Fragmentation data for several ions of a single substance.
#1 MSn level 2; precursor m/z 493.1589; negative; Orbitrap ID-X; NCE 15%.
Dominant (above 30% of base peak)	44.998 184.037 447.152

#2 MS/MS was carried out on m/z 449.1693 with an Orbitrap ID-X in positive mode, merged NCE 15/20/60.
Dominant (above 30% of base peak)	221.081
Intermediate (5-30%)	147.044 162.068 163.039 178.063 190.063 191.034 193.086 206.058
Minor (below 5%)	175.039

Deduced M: 448.1607 from 493.1589 as [M+HCOO]-, 448.1620 from 449.1693 as [M+H]+.
1. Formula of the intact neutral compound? C23H23F3N2O4
2. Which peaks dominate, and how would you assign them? from the [M+H]+ precursor, 221.081 C12H13O4+; 193.086 C11H13O3+; 190.063 C11H10O3+; 178.063 C10H10O3+; 162.068 C10H10O2+
3. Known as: TG6-10-1
4. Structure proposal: COc1cc(C=CC(=O)NCCn2c(C(F)(F)F)cc3ccccc32)cc(OC)c1OC
